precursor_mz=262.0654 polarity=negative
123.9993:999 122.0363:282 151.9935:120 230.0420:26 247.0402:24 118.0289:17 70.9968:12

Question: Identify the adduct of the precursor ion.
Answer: [M-H]-
Question: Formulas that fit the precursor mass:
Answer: C12H13N3O2S (-0.7 ppm), C12H10F5N (-2.5 ppm), C20H9N (-3.1 ppm), C10H18NO3PS (-6.9 ppm), C10H12F3N3S (+8.6 ppm); 30 CHNOPSFCl formulas within 10 ppm
Question: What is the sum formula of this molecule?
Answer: C12H13N3O2S
Question: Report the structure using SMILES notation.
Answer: Cc1n[nH]cc1NC(=O)c1ccc(S(C)=O)cc1
Question: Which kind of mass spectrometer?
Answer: Bruker timsTOF Pro 2
Question: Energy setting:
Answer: 40 eV
Question: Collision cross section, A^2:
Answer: 163.5
